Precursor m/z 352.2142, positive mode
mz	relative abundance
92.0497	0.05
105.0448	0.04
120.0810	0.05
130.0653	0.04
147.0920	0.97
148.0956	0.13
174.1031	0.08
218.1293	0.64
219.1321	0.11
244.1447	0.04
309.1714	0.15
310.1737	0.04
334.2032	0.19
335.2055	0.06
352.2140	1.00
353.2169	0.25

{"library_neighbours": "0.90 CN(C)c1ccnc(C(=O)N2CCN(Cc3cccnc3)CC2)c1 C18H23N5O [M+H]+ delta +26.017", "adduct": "[M+H]+", "formula": "C20H25N5O", "precursor_ion": "C20H26N5O+", "fragments": "334.2032 C20H24N5+; 309.1714 C18H21N4O+; 218.1293 C12H16N3O+; 174.1031 C10H12N3+; 147.0920 C9H11N2+; 130.0653 C9H8N+; 120.0810 C8H10N+; 92.0497 C6H6N+", "smiles": "O=C(c1cc(N2CCCC2)ccn1)N1CCN(Cc2ccncc2)CC1", "name": "1-[(pyridin-4-yl)methyl]-4-[4-(pyrrolidin-1-yl)pyridine-2-carbonyl]piperazine", "instrument": "Bruker timsTOF Pro 2", "collision_energy": "stepped 20/40/60 eV", "ccs": "194.8"}
